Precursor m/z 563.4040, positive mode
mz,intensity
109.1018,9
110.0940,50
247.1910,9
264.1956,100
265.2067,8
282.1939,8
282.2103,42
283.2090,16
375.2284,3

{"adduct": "[2M+H]+", "neutral_mass": "281.1991", "formula": "C16H27NO3", "groups": "amide, alcohol, pyrrolidine", "smiles": "O=C(CCCC1CCOCC1)N1CCC(O)(C2CC2)C1", "name": "1-(3-cyclopropyl-3-hydroxypyrrolidin-1-yl)-4-(oxan-4-yl)butan-1-one", "instrument": "Bruker timsTOF Pro 2", "collision_energy": "40 eV", "ccs": "244.6"}
